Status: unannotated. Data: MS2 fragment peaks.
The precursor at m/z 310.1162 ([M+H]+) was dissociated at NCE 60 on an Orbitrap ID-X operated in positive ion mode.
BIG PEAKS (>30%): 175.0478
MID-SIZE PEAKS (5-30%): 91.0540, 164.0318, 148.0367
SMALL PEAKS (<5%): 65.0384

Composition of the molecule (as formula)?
C15H14F3N3O
Structure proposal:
O=C(CNc1ccc(C(F)(F)F)cn1)NCc1ccccc1
